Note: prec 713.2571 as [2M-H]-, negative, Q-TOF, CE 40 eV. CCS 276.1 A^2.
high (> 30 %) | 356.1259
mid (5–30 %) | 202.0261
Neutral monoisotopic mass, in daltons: 357.1325. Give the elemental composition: C18H19N3O5. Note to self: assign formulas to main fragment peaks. 356.1259 C18H18N3O5-, 202.0261 C9H4N3O3-. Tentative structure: COC(=O)C1(C(=O)Nc2cccc(-c3noc(=O)[nH]3)c2)CC2(CCC2)C1.
